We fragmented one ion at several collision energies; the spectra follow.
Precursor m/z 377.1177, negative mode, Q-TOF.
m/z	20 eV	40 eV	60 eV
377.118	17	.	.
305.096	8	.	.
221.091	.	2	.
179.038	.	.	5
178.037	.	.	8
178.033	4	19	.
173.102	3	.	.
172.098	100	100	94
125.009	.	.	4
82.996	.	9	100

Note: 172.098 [C8H14NO3-] is the top peak at low CE, replaced by 82.996 [C4H3S-] once the energy is high.
{"adduct": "[M-H]-", "fragments": "178.033 C9H8NOS-, 172.098 C8H14NO3-, 82.996 C4H3S-", "formula": "C18H22N2O5S", "smiles": "Cc1oc(-c2cccs2)nc1CC(=O)N(CCC(=O)O)CC1CCCO1", "name": "3-{2-[5-methyl-2-(thiophen-2-yl)-1,3-oxazol-4-yl]-N-[(oxolan-2-yl)methyl]acetamido}propanoic acid"}
